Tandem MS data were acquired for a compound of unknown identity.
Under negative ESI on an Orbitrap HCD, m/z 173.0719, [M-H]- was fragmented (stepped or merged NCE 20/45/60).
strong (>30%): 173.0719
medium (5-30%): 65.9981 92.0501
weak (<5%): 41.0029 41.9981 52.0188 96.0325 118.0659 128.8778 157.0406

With [M-H]- as the ion type, we get M = 173.0719 + 1.0073 = 174.0792.
If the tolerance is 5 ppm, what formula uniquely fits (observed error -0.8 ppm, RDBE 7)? C10H10N2O
Product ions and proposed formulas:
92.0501 C6H6N-, loss of C4H3NO
65.9981 C3NO-, loss of C7H9N
41.0029 C2HO-, loss of C8H8N2
Which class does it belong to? Organoheterocyclic compounds > Azolines > Pyrazolines
Name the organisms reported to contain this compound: Homo sapiens
Output: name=edaravone; formula=C10H10N2O; smiles=CC1=NN(c2ccccc2)C(=O)C1
